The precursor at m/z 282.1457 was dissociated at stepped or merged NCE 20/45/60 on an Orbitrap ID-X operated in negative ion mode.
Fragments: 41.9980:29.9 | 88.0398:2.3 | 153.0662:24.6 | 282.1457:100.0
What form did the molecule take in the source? [M-H]-
Candidate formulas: C13H21N3O4 (-0.8 ppm), C8H22ClN7O2 (+2.2 ppm), C13H27ClFNS (-2.5 ppm), C10H22FN3O5 (-4.8 ppm); 6 CHNOPSFCl formulas within 5 ppm
Which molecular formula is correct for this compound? C13H21N3O4
Major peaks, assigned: 153.0662 C7H9N2O2-, 41.9980 CNO-
Proposed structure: COCC(=O)NCCCN1C(=O)NC2(CCCC2)C1=O
